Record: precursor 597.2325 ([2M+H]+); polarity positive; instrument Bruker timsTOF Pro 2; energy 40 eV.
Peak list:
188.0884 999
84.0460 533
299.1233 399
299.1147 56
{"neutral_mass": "298.1129", "formula": "C14H16F2N2O3", "precursor_ion": "C28H33F4N4O6+", "smiles": "Cc1ccc(NC(=O)C2CCC(=O)N2)cc1OCC(F)F"}
